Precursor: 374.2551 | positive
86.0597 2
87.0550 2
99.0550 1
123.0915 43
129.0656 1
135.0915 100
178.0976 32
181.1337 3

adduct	[M+H]+
neutral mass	373.2478
formula	C20H31N5O2
fragments	178.0976 C9H12N3O+; 135.0915 C8H11N2+; 123.0915 C7H11N2+
smiles	CC(=O)N1CCN(C(=O)NCc2cnc3n2CCCC3)CC12CCCCC2
instrument	Orbitrap ID-X
collision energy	NCE 45
